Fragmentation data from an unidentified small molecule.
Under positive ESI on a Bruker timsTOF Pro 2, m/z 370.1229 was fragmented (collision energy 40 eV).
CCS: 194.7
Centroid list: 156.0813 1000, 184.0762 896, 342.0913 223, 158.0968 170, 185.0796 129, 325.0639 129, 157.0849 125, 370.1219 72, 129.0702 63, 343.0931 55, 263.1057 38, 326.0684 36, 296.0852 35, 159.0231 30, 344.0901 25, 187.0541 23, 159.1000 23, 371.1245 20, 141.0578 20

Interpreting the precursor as [M+H]+ gives M = 370.1229 - 1.0073, i.e. 369.1156 Da.
Elemental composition C19H19N3O3S (+2.5 ppm, RDBE 12), picked from 102 formulas within 10 ppm.
Candidate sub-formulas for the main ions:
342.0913 C17H16N3O3S+, loss of ethylene (C2H4)
325.0639 C17H13N2O3S+, loss of C2H7N
296.0852 C16H14N3OS+, loss of C3H6O2
184.0762 C12H10NO+, loss of C7H10N2O2S
158.0968 C11H12N+, loss of C8H8N2O3S
156.0813 C11H10N+, loss of C8H10N2O3S
Portions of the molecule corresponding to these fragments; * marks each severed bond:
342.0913 *OC(=O)c1sc(NC(=O)c2cc3cc(C)ccc3nc2C)nc1C
296.0852 *c1sc(NC(=O)c2cc3cc(C)ccc3nc2C)nc1C
184.0762 *C(=O)c1cc2cc(C)ccc2nc1C
158.0968 *c1cc2cc(C)ccc2nc1C
Matched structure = ethyl 2-(2,6-dimethylquinoline-3-amido)-4-methyl-1,3-thiazole-5-carboxylate, C19H19N3O3S, CCOC(=O)c1sc(NC(=O)c2cc3cc(C)ccc3nc2C)nc1C
